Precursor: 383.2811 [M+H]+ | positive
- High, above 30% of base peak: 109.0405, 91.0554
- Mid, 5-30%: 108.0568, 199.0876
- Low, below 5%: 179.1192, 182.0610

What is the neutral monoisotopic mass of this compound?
382.2733
Formula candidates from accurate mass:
C23H34N4O (+1.5 ppm), C22H39ClN2O (-3.3 ppm), C16H39N4O4P (+7.7 ppm), C23H39FOS (+8.5 ppm); 23 CHNOPSFCl formulas within 10 ppm
Best-fit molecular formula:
C23H34N4O
Top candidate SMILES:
n1(C(CC)CC)nc(C(=O)N2CCN(Cc3ccccc3)CC(C)C2)cc1C
Structure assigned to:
1-benzyl-6-methyl-4-[5-methyl-1-(pentan-3-yl)-1H-pyrazole-3-carbonyl]-1,4-diazepane
Which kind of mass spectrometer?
Bruker timsTOF Pro 2
CE:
60 eV
CCS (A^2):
192.4
